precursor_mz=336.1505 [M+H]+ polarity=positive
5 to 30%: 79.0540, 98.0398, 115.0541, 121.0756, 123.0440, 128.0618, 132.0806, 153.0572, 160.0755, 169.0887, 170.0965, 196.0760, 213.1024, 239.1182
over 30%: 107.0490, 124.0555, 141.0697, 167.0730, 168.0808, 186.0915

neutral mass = 335.1434
candidate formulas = C20H18FN3O (-0.5 ppm), C10H16F3N9O (+0.7 ppm), C23H17N3 (+2.9 ppm); 24 CHNOPSFCl formulas within 5 ppm
formula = C20H18FN3O
smiles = c1c(C)cccc1-c1cncc(C(=O)NC(C)c2ncccc2F)c1
instrument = Orbitrap ID-X
collision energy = NCE 60
